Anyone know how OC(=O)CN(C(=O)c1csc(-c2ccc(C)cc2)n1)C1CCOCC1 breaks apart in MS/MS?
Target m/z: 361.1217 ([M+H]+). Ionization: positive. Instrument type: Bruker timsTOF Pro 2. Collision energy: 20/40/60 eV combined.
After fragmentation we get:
130.066 123
174.038 273 C10H8NS+
202.033 999 C11H8NOS+
220.044 127
231.060 74 C12H11N2OS+
277.065 613 C13H13N2O3S+
289.065 126 C14H13N2O3S+
361.123 116 C18H21N2O4S+
Ion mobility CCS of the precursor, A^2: 185.7
